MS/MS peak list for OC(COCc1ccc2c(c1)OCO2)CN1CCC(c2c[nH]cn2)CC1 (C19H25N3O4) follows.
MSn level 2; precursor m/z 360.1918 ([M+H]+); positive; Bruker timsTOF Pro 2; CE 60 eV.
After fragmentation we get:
(77.040 0.18) <C6H5+>;(79.055 0.05) <C6H7+>;(105.035 0.10) <C7H5O+>;(135.045 1.00) <C8H7O2+>
Collision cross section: 184.0
